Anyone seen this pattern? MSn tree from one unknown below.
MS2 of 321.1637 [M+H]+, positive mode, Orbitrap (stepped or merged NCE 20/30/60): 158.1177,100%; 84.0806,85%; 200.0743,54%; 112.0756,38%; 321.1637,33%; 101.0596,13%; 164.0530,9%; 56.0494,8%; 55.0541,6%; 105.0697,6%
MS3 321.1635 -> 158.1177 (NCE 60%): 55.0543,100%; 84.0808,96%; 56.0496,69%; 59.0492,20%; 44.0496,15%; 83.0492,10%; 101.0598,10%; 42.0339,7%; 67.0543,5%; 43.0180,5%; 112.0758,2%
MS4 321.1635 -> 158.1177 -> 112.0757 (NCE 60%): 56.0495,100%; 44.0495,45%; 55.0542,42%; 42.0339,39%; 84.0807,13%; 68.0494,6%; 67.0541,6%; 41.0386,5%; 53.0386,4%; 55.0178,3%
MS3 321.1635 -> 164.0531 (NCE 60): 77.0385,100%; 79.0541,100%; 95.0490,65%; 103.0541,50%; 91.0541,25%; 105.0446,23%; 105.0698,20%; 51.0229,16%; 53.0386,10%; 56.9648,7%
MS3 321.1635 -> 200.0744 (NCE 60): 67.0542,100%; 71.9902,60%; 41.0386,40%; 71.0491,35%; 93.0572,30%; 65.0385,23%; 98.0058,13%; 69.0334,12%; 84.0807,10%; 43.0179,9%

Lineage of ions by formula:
C17H25N2O2S+ -(C9H9NS)-> C8H16NO2+ -(C2H6O)-> C6H10NO+
C17H25N2O2S+ -(C8H15NO2)-> C9H10NS+
C17H25N2O2S+ -(C8H11N)-> C9H14NO2S+
Formula	C17H24N2O2S
Smiles	CCOC(=O)C1CCCN(C(=S)Nc2cc(C)cc(C)c2)C1
